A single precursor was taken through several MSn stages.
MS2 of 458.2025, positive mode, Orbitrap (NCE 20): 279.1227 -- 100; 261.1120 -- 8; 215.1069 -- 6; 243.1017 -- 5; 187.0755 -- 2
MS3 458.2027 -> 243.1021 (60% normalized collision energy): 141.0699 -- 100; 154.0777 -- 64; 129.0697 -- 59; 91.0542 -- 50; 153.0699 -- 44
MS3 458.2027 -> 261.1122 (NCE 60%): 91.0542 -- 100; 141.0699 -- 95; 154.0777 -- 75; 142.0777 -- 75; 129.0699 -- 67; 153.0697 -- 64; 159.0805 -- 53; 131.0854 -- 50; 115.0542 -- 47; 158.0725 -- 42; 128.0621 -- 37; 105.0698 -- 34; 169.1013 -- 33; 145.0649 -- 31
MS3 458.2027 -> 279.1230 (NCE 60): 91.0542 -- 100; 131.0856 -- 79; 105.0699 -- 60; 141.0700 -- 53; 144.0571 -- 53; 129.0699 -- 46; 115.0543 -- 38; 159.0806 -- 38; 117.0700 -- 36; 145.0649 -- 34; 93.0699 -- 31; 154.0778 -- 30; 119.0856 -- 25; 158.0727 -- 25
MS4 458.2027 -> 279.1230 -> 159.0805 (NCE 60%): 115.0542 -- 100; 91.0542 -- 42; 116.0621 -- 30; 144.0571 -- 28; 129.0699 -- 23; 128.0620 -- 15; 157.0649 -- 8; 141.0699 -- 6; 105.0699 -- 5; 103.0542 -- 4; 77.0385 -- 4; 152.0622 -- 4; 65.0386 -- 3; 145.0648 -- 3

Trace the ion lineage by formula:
C21H32NO10+ -(C6H17NO7)-> C15H15O3+
C21H32NO10+ -(C6H15NO6)-> C15H17O4+
C21H32NO10+ -(C6H13NO5)-> C15H19O5+ -(C4H8O4)-> C11H11O+
1. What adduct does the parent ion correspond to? [M+NH4]+
2. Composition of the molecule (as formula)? C21H28O10
3. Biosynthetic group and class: Terpenoids; Sesquiterpenoids
4. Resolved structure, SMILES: OC1C(OCC2=CC(=O)C3=C(C)CC(O)C4C(C)C(=O)OC4C23)OC(CO)C(O)C1O
5. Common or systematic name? Cichorioside B
6. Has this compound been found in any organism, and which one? Cichorium intybus, Cichorium endivia, Mulgedium pulchellum, Lactuca tatarica and others
